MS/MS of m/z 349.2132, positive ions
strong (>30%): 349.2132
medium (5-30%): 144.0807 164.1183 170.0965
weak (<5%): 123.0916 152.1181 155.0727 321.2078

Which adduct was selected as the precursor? [M+H]+
Possible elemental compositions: C16H29FN2O5 (-0.4 ppm), C20H24N6 (-0.9 ppm), C12H28N8O2S (+0.9 ppm), C19H28N2O4 (+2.9 ppm); 14 CHNOPSFCl formulas within 5 ppm
So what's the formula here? C20H24N6
What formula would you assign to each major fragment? 164.1183 C9H14N3+, 152.1181 C8H14N3+, 123.0916 C7H11N2+
For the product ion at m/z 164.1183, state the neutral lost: C11H11N3
How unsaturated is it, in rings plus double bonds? 12
Connectivity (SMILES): n1nn(-c2ccccc2)c(C2CC2)c1CN1CCC(c2nccn2C)C1
MS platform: Orbitrap ID-X
Energy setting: NCE 20
